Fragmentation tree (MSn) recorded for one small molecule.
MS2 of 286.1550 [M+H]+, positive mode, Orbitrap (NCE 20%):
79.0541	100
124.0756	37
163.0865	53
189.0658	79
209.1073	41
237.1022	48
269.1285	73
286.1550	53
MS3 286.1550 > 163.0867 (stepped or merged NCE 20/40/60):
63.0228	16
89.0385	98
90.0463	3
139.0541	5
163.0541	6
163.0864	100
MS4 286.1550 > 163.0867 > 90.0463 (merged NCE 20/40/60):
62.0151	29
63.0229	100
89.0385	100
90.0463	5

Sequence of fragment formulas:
C16H20N3O2+ -(C7H9NO)-> C9H11N2O+ -(C2H5N2O)-> C7H6+
{"formula": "C16H19N3O2", "smiles": "COCc1ccc(-c2noc(C3CC(N)C4CC34)n2)cc1"}
